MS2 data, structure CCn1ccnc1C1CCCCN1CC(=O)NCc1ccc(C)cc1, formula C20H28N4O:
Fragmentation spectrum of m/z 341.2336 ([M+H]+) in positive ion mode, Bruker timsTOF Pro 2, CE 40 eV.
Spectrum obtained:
[(96.0811 1000) "C6H10N+" / (97.0765 240) "C5H9N2+" / (98.0968 43) "C6H12N+" / (105.0703 406) "C8H9+" / (135.0927 23) "C8H11N2+" / (139.0872 29) "C7H11N2O+" / (163.1233 54) "C10H15N2+" / (192.1498 105) "C11H18N3+" / (200.1433 31) / (245.1651 510) "C15H21N2O+"]
Collision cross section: 190.5
